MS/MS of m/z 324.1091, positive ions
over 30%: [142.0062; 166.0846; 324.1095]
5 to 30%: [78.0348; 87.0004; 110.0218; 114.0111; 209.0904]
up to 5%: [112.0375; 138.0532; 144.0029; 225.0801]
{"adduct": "[M+H]+", "candidate_formulas": "C13H17ClF3N3O (+1.9 ppm), C10H14N9O2P (+3.1 ppm), C11H13F4N5O2 (+4.0 ppm), C15H17NO7 (+4.1 ppm), C9H21F3N3O2PS (-8.0 ppm); 54 CHNOPSFCl formulas within 10 ppm", "formula": "C13H17ClF3N3O", "smiles": "Cn1cc(Cl)cc1C(=O)NC1CCCN(CC(F)(F)F)C1", "instrument": "Bruker timsTOF Pro 2", "collision_energy": "stepped 20/40/60 eV", "ccs": "169.2"}
